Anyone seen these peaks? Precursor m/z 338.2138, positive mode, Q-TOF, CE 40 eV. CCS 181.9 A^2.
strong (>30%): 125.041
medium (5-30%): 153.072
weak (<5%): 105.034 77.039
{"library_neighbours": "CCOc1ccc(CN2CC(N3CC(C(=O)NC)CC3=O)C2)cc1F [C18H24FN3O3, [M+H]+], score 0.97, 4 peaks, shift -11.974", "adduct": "[M+H]+", "candidate_formulas": "C16H29F2NO4 (+0.2 ppm), C14H32ClN5S (-0.5 ppm), C19H28FNO3 (+3.6 ppm), C14H29ClFN5O (+6.1 ppm), C22H27NO2 (+7.0 ppm); 20 CHNOPSFCl formulas within 10 ppm", "formula": "C19H28FNO3", "fragments": "153.072 C9H10FO+; 125.041 C7H6FO+", "smiles": "CCOc1ccc(CN2CCC3(CC2)C(O)CC3OCC)cc1F"}
